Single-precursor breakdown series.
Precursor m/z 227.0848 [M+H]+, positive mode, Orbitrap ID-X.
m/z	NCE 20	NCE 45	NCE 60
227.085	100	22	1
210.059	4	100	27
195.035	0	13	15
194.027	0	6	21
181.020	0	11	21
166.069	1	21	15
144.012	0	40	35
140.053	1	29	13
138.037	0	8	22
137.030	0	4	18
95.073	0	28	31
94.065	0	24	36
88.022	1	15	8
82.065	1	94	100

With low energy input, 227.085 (C10H15N2O2S+) is the prominent product ion; with high energy input, 82.065 (C5H8N+) is.
FRAGMENTS: 210.059 C10H12NO2S+; 195.035 C9H9NO2S+; 194.027 C9H8NO2S+; 181.020 C8H7NO2S+; 166.069 C9H12NS+; 144.012 C5H6NO2S+; 140.053 C7H10NS+; 138.037 C7H8NS+
FORMULA: C10H14N2O2S
SMILES: Cc1nc(C2CCNCC2)sc1C(=O)O
